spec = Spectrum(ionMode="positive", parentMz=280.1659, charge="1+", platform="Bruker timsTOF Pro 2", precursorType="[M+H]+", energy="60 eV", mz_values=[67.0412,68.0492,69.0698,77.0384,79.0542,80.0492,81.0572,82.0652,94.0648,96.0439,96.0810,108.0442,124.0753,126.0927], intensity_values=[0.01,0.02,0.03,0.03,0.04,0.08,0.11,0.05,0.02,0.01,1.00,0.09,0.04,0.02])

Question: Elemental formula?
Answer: C14H21N3O3
Question: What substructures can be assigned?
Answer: amide, alcohol, piperidine
Question: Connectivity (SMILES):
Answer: CNC(=O)CC1(O)CCCN(C(=O)c2[nH]ccc2C)C1
